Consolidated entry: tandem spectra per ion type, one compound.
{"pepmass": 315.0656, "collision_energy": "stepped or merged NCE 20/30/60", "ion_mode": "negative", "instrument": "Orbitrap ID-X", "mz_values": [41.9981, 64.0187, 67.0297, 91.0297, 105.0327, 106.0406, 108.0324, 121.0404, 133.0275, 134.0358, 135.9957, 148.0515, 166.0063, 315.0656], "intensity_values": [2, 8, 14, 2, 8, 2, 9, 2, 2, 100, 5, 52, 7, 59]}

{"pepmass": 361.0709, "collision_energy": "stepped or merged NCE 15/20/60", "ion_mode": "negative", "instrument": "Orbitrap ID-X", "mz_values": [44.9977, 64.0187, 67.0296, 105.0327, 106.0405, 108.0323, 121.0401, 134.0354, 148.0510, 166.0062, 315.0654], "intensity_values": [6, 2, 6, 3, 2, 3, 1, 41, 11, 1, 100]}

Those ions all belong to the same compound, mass 316.0729 from 315.0656 as [M-H]-, 316.0727 from 361.0709 as [M+HCOO]-.
1. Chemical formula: C15H13ClN4O2
2. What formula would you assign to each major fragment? from the [M-H]- precursor, 166.0063 C8H5ClNO-; 148.0515 C7H6N3O-; 134.0358 C6H4N3O-; 105.0327 C5H3N3-
3. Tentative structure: n1(CC(=O)NCc2ccc(Cl)cc2)ccn2nccc2c1=O
